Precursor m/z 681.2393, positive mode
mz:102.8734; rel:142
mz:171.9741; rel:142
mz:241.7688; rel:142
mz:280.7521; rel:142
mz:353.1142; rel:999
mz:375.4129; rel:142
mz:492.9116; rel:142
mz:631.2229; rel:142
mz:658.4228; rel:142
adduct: [2M+Na]+
neutral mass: 329.1239
formula: C16H18F3NO3
name: 1-{2-[(oxolan-2-yl)methoxy]benzoyl}-3-(trifluoromethyl)azetidine
smiles: O=C(c1ccccc1OCC1CCCO1)N1CC(C(F)(F)F)C1
instrument: Bruker timsTOF Pro 2
collision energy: 40 eV
ccs: 237.1
